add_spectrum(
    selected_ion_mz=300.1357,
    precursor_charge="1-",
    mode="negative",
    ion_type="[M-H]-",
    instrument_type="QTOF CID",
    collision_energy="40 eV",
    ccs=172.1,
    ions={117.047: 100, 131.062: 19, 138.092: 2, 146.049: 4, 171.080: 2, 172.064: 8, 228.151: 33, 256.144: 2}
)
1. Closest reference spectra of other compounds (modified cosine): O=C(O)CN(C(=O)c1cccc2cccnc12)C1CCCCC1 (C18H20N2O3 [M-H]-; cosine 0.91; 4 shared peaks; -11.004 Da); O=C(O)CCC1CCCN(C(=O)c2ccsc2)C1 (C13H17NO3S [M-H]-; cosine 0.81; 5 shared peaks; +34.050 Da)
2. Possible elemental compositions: C16H19N3O3 (+1.1 ppm), C11H20ClN7O (+4.0 ppm), C14H24NO4P (-4.4 ppm), C10H24ClN3O5 (+8.4 ppm); 30 CHNOPSFCl formulas within 10 ppm
3. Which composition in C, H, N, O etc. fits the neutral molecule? C16H19N3O3
4. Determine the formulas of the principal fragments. 228.151 C14H18N3-; 172.064 C10H8N2O-; 146.049 C8H6N2O-; 131.062 C8H7N2-; 117.047 C7H5N2-
5. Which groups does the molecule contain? carboxylic acid, amide, nitrile, pyridine, piperidine
6. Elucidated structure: Cc1nc(C(=O)N2CCCC(CCC(=O)O)C2)ccc1C#N
